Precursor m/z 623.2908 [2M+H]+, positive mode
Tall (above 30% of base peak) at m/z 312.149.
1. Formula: C13H21N5O2S
2. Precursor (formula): C26H43N10O4S2+
3. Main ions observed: 312.149 C13H22N5O2S+
4. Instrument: Bruker timsTOF Pro 2
5. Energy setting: 20 eV
6. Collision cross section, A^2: 253.5
